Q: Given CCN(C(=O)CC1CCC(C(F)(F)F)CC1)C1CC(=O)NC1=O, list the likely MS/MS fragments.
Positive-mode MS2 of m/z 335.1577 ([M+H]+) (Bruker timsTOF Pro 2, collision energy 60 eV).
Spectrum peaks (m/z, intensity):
* 125.077	999
* 103.037	400
* 123.061	397
* 109.046	369
* 97.045	357
* 105.070	282 [C8H9+]
* 101.072	269 [C4H9N2O+]
* 79.054	251 [C6H7+]
* 98.024	214 [C4H4NO2+]
* 98.062	203
* 77.039	188 [C6H5+]
* 145.084	180
* 73.045	151 [C4H6F+]
* 123.042	107 [C5H6F3+]
* 83.029	105 [C5H4F+]
* 85.045	105 [C5H6F+]
CCS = 176.2
